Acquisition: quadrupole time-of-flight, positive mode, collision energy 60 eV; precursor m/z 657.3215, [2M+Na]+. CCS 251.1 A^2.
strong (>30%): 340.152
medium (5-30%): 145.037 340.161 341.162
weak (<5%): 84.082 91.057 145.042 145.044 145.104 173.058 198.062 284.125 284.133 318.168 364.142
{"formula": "C16H20FN5O", "precursor_ion": "C32H40F2N10NaO2+", "fragments": "145.037 C6H6N2NaO+", "diagnostic_ions": "84.082 = tetrahydropyridinium (piperidine type)", "rdbe": "9", "smiles": "CC(C)c1nc(C2CCCCN2C(=O)c2ccncc2F)n[nH]1"}
